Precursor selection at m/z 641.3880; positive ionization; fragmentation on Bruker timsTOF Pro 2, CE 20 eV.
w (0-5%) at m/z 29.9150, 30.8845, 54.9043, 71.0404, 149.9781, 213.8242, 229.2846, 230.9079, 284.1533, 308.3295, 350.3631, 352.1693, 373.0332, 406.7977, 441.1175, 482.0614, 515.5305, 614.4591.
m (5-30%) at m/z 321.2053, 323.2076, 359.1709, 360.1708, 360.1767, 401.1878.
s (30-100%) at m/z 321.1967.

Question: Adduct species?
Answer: [2M+H]+
Question: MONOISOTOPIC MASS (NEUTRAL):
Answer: 320.1900
Question: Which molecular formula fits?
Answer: C18H25FN2O2
